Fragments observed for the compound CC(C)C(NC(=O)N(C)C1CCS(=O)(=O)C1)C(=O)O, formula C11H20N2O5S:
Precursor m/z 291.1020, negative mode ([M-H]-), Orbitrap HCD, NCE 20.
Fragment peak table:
41.999 32 CNO-
99.045 21 C5H7O2-
116.072 239 C5H10NO2-
142.051 999 C6H8NO3-
173.094 144 C7H13N2O3-
291.102 35 C11H19N2O5S-
